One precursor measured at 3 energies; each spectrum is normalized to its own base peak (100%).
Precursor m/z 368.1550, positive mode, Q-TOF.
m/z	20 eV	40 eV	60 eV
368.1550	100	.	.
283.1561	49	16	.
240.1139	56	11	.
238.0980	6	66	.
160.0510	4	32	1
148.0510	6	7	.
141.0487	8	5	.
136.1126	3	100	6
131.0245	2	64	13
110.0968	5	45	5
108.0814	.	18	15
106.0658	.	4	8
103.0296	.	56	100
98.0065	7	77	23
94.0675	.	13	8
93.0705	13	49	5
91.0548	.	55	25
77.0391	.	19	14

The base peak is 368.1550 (C19H22N5OS+) when the collision energy is low and 103.0296 (C6H3N2+) when it is high.
{"adduct": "[M+H]+", "formula": "C19H21N5OS", "smiles": "CN(Cc1nccs1)C1CC12CCN(C(=O)c1ccc(C#N)cn1)CC2", "name": "6-(1-{methyl[(1,3-thiazol-2-yl)methyl]amino}-6-azaspiro[2.5]octane-6-carbonyl)pyridine-3-carbonitrile"}
